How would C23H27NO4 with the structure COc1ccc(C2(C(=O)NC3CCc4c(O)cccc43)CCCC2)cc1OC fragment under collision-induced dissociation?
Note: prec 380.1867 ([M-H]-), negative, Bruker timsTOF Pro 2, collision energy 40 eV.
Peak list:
m/z 130.043, intensità 9 [C9H6O-]; m/z 131.050, intensità 100 [C9H7O-]; m/z 175.076, intensità 5 [C11H11O2-];
m/z 176.084, intensità 13 [C11H12O2-]; m/z 191.107, intensità 7 [C12H15O2-]; m/z 365.164, intensità 11 [C22H23NO4-]
